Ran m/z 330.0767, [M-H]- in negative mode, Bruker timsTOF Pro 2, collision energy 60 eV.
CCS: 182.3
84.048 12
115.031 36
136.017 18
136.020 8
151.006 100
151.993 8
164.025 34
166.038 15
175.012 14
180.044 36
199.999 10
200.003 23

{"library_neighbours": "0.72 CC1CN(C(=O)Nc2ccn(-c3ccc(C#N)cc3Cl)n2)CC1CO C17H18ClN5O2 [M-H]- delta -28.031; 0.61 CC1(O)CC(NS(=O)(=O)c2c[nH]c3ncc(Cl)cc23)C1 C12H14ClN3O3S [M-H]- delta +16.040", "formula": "C15H14ClN5O2", "rdbe": "11", "smiles": "N#Cc1ccc(-n2ccc(NC(=O)N3CCC(O)C3)n2)c(Cl)c1"}
